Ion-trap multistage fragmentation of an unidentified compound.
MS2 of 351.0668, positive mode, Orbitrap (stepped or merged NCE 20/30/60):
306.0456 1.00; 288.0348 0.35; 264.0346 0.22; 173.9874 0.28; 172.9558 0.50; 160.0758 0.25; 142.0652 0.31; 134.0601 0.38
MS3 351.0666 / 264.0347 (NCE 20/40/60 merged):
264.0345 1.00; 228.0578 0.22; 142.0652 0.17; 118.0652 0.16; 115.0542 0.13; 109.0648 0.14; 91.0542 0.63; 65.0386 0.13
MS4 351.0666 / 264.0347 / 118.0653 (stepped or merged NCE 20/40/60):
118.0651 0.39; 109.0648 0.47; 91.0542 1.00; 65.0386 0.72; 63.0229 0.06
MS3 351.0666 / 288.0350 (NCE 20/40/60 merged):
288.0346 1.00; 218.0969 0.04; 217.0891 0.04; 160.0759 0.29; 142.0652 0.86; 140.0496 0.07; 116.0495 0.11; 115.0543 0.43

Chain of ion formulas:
C17H17Cl2N2O2+, minus C3H5NO2 gives C14H12Cl2N+, minus C6H4Cl2 gives C8H8N+
C17H17Cl2N2O2+, minus CH5NO2 gives C16H12Cl2N+
Question: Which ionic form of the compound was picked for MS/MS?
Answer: [M+H]+
Question: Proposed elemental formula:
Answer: C17H16Cl2N2O2
Question: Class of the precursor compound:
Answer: Carbonyl compounds
Question: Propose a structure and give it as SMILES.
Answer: CC(=O)c1ccc(C)cc1NC(C(N)=O)c1c(Cl)cccc1Cl
Question: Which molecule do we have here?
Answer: loviride
